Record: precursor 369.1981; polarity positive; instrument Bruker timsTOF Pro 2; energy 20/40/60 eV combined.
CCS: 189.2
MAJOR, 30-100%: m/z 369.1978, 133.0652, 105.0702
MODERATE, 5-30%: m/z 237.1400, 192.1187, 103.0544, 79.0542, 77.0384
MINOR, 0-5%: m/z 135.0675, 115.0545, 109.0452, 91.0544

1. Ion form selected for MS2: [M+H]+
2. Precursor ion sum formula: C22H26FN2O2+
3. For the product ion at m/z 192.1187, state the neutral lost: C10H11NO2
4. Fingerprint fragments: 109.0452 = fluorobenzyl, 77.0384 = phenyl
5. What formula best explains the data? C22H25FN2O2
6. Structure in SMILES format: C1COc2ccccc2C1NC(=O)CN1CCCC1Cc1cccc(F)c1
